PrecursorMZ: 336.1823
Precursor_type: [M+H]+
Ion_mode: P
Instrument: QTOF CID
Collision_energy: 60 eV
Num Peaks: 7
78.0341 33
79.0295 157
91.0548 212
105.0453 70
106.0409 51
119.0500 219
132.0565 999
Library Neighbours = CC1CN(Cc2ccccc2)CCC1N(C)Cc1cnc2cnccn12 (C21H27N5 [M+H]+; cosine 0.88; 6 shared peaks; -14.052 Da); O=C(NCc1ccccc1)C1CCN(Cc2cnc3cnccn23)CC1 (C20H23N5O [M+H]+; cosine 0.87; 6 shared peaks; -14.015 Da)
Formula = C19H21N5O
Smiles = Cc1ccc(C(=O)N2CCN(Cc3cnc4cnccn34)CC2)cc1
